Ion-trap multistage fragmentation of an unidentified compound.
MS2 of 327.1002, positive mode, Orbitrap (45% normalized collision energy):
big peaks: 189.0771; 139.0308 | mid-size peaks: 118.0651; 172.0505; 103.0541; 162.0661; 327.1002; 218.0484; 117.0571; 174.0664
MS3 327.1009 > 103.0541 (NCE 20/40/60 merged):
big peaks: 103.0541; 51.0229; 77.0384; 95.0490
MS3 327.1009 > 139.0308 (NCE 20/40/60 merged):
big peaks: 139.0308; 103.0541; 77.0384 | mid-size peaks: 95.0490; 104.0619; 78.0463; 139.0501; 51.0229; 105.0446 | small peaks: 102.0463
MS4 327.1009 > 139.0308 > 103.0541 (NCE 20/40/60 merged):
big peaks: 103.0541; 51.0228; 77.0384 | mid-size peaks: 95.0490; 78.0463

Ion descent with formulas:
C17H16ClN4O+ -(C9H9ClN4O)-> C8H7+
C17H16ClN4O+ -(C9H8N4O)-> C8H8Cl+ -(ClH)-> C8H7+
Adduct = [M+H]+
Formula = C17H15ClN4O
Name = N-[1-(4-chlorophenyl)ethyl]-6-(1H-pyrazol-1-yl)nicotinamide
Smiles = CC(NC(=O)c1ccc(-n2cccn2)nc1)c1ccc(Cl)cc1
